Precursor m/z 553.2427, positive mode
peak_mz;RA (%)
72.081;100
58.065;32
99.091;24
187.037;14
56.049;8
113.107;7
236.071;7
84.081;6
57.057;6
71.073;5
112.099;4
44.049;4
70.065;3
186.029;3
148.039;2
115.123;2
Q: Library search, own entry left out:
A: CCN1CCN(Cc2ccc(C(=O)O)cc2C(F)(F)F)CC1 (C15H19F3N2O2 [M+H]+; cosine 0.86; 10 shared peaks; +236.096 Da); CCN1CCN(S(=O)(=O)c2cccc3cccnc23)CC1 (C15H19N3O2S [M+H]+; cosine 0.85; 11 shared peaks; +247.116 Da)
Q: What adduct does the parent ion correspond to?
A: [M+H]+
Q: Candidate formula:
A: C30H31F3N4O3
Q: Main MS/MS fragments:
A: 99.091 C5H11N2+, 72.081 C4H10N+, 58.065 C3H8N+
Q: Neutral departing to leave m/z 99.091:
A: C25H21F3N2O3
Q: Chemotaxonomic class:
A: Anilides
Q: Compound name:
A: DDR1-IN-1
Q: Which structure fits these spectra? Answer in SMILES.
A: CCN1CCN(Cc2ccc(C(=O)Nc3ccc(C)c(Oc4ccc5c(c4)CC(=O)N5)c3)cc2C(F)(F)F)CC1
Q: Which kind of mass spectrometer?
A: Orbitrap ID-X
Q: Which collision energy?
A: NCE 60%
